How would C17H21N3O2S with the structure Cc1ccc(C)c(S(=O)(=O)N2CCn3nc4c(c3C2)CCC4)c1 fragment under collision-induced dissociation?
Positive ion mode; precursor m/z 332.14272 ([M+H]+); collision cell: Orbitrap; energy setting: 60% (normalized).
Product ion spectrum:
135.09143 999
105.06953 984
162.10249 803
134.08359 365
136.09923 320
133.07575 315
123.08011 226
79.05384 144
108.06786 141
121.07569 93
109.07572 90
103.05387 78
107.06004 74
163.11032 57
108.08059 47
77.03822 35
